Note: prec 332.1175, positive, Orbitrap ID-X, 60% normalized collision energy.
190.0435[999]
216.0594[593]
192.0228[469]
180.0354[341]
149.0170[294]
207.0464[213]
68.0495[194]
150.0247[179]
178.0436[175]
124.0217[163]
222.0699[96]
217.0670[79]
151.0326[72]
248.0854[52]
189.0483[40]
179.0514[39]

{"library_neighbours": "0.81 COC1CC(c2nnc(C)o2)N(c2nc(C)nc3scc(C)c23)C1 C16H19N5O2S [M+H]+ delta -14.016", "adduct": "[M+H]+", "candidate_formulas": "C15H17N5O2S (-0.2 ppm), C9H16F3N5O5 (-0.4 ppm), C12H15F2N5O4 (+3.1 ppm), C14H21NO6S (+3.8 ppm); 29 CHNOPSFCl formulas within 5 ppm", "formula": "C15H17N5O2S", "fragments": "216.0594 C11H10N3S+, 190.0435 C9H8N3S+, 150.0247 C7H6N2S+, 149.0170 C7H5N2S+, 68.0495 C4H6N+", "smiles": "COC1CC(c2nnc(C)o2)N(c2ncnc3sc(C)cc23)C1"}
